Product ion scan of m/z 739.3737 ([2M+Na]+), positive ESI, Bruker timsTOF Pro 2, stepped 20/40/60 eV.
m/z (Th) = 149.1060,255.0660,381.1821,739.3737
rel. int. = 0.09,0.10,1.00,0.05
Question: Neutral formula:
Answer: C18H23FN6O
Question: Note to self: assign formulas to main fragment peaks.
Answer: 149.1060 C7H14N2Na+
Question: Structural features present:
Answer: tertiary amine; urea; benzene ring; pyrrolidine; aryl fluoride
Question: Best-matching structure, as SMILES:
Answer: CN1CC2CN(C(=O)NCc3ncn(Cc4cccc(F)c4)n3)CC2C1
